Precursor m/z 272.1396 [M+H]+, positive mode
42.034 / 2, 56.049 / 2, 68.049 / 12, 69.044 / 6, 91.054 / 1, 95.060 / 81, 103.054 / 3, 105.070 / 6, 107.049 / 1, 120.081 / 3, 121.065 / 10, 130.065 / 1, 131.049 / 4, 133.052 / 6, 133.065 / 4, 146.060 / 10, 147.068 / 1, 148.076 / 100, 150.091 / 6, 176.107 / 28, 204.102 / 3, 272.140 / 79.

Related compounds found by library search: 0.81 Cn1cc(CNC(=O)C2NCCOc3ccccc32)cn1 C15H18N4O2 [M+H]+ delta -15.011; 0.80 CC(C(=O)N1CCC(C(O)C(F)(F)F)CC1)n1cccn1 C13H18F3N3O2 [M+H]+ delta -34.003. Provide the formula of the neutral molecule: C15H17N3O2. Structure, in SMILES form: c12ccc(O)cc1CN(C(=O)C(C)n1cccn1)CC2. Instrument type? Orbitrap ID-X. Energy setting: NCE 20/30/60 merged.
